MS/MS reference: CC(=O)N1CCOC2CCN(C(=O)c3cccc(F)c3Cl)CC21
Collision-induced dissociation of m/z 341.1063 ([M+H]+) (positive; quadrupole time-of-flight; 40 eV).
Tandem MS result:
    100.0754 2
    126.0916 10
    128.9904 8
    156.9854 100
    200.0266 3
    299.0955 12
